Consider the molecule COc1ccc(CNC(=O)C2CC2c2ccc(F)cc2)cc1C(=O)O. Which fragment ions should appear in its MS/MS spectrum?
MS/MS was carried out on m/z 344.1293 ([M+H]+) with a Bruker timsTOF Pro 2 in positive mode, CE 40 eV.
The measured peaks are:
77.039 7
105.034 11
109.045 3
132.045 2
133.029 93
135.045 6
135.061 8
145.045 9
163.056 11
164.071 4
165.055 100
326.120 2
